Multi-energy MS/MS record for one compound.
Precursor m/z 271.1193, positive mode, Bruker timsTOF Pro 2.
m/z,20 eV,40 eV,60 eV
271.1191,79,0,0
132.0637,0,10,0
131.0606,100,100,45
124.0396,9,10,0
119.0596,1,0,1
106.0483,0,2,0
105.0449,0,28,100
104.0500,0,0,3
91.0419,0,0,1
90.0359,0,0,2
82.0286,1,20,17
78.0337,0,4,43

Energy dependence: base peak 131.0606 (C8H7N2+) at low CE -> 105.0449 (C6H5N2+) at high CE.
Identify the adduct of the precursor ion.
[M+H]+
Which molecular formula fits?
C14H14N4O2
Compound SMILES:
C(=O)(NCc1cn2ccccc2n1)c1c(C)noc1C
